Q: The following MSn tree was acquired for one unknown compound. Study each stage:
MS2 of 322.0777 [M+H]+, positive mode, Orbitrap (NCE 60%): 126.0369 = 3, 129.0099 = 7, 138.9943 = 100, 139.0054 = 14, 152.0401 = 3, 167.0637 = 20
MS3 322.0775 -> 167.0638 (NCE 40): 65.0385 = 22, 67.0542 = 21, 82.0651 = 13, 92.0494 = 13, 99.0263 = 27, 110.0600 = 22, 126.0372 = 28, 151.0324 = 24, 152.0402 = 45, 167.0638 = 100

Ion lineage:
C15H17ClN3OS+ -(C7H6ClNO)-> C8H11N2S+
So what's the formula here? C15H16ClN3OS
Connectivity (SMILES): Cc1nnc(C2CCCN(C(=O)c3ccc(Cl)cc3)C2)s1
